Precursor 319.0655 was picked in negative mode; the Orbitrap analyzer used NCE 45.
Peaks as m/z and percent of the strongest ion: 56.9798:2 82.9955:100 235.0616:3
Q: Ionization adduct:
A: [M-H]-
Q: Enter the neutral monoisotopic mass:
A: 320.0732
Q: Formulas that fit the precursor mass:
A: C9H22ClN2O4PS (+0.4 ppm), C17H12N4OS (-1.3 ppm), C8H21ClN4O3S2 (-4.9 ppm); 37 CHNOPSFCl formulas within 5 ppm
Q: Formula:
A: C17H12N4OS
Q: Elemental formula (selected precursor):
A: C17H11N4OS-
Q: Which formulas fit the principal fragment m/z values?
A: 235.0616 C13H7N4O-, 82.9955 C4H3S-
Q: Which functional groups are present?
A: amide, benzene ring, thiophene
Q: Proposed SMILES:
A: O=C(Nc1ccc2nn(-c3ccccc3)nc2c1)c1cccs1
